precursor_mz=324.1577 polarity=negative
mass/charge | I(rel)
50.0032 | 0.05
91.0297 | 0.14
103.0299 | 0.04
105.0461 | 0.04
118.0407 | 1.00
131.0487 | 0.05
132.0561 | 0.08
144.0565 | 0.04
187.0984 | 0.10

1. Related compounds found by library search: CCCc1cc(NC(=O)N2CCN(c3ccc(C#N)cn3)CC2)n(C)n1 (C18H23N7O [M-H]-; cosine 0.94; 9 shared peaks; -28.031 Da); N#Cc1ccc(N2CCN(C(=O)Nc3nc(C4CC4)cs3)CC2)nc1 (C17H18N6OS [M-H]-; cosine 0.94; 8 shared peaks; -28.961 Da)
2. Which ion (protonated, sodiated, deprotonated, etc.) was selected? [M-H]-
3. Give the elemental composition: C16H19N7O
4. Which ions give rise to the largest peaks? 187.0984 C10H11N4-; 132.0561 C7H6N3-; 131.0487 C7H5N3-; 118.0407 C6H4N3-; 105.0461 C6H5N2-; 103.0299 C6H3N2-; 91.0297 C5H3N2-; 50.0032 C3N-
5. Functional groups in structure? nitrile, urea, pyridine, piperazine, pyrazole
6. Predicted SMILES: CCn1cc(NC(=O)N2CCN(c3ccc(C#N)cn3)CC2)cn1
7. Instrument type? Orbitrap ID-X
8. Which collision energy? NCE 60%
